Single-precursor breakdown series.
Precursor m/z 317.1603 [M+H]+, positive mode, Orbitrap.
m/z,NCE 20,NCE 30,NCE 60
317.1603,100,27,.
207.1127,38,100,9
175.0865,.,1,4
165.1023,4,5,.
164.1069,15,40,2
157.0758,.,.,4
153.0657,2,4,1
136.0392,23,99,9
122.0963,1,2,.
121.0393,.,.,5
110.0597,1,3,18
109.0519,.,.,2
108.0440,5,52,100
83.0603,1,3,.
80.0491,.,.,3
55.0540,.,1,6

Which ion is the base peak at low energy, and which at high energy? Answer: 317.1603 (C16H21N4O3+) and 108.0440 (C6H6NO+), respectively.
Q: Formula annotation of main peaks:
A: 207.1127 C11H15N2O2+; 136.0392 C7H6NO2+; 110.0597 C6H8NO+; 108.0440 C6H6NO+
Q: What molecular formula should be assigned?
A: C16H20N4O3
Q: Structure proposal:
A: CC(C)C(NC(=O)c1cccc(=O)n1C)c1nc(C2CC2)no1
